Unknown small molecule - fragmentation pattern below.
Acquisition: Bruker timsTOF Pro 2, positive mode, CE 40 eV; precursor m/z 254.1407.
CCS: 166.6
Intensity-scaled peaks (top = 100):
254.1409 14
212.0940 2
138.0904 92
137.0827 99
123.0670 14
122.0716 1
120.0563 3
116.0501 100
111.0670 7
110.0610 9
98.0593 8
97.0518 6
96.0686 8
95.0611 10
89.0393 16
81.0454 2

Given [M+H]+, one obtains M = 254.1407 - 1.0073 = 253.1334 Da.
Candidate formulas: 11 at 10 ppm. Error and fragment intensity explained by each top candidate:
C11H16FN5O -1.8 ppm, 95%
C14H15N5 +2.7 ppm, 96%
C13H20ClN3 -4.6 ppm, 11%
C9H21FN3O2P -8.4 ppm, 12%
Fragment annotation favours C14H15N5, with a +2.7 ppm error and RDBE of 10.
Main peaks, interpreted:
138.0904 C6H10N4+, loss of C8H6N
137.0827 C6H9N4+, loss of C8H7N
123.0670 C5H7N4+, loss of C9H9N
116.0501 C8H6N+, loss of C6H10N4
111.0670 C4H7N4+, loss of C10H9N
110.0610 C4H6N4+, loss of C10H10N
98.0593 C3H6N4+, loss of C11H10N
97.0518 C3H5N4+, loss of C11H11N
89.0393 C7H5+, loss of C7H11N5
Give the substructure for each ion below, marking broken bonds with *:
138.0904 *Nc1nnc2n1CCCC2
137.0827 *Nc1nnc2n1CCCC2
116.0501 *Cc1cccc(C#N)c1
89.0393 *Cc1cccc(*)c1
Record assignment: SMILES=N#Cc1cccc(CNc2nnc3n2CCCC3)c1; formula=C14H15N5
